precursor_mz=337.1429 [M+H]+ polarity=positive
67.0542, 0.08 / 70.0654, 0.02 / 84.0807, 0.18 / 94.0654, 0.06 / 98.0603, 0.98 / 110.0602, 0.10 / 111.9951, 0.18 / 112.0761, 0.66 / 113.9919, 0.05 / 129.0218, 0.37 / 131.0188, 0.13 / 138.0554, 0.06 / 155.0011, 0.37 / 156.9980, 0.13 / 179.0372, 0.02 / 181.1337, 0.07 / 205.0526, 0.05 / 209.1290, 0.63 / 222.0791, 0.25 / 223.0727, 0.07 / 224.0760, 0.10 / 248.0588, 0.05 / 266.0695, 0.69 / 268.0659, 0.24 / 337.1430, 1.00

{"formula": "C16H21ClN4O2", "fragments": "266.0695 C12H13ClN3O2+; 112.0761 C6H10NO+; 98.0603 C5H8NO+", "diagnostic_ions": "84.0807 = tetrahydropyridinium (piperidine type)", "groups": "amide; urea; pyridine; piperidine; pyrrolidine; aryl chloride", "smiles": "O=C(Nc1cc(Cl)ccn1)C1CCN(C(=O)N2CCCC2)CC1", "name": "N-(4-chloropyridin-2-yl)-1-(pyrrolidine-1-carbonyl)piperidine-4-carboxamide", "instrument": "Bruker timsTOF Pro 2", "collision_energy": "20/40/60 eV combined", "ccs": "176.3"}
